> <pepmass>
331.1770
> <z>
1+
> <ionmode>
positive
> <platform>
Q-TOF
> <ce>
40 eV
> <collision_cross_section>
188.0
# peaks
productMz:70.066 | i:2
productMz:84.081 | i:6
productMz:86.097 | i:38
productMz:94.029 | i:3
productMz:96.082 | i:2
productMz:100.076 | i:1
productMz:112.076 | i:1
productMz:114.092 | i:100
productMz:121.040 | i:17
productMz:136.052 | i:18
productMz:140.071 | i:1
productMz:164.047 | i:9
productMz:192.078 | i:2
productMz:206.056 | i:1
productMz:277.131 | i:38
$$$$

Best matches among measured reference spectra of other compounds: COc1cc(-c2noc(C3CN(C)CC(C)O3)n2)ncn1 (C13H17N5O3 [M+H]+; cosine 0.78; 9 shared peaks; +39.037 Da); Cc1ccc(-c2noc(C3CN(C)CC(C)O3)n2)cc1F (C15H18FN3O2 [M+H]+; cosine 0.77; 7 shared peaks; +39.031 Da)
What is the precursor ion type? [M+H]+
Neutral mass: 330.1692
Write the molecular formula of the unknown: C17H22N4O3
Product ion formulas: 277.131 C13H17N4O3+, 164.047 C7H6N3O2+, 136.052 C6H6N3O+, 121.040 C6H5N2O+, 114.092 C6H12NO+, 94.029 C5H4NO+, 86.097 C5H12N+, 84.081 C5H10N+
Enter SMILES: CC1CN(C)CC(c2nc(-c3cc(OC4CCC4)ccn3)no2)O1
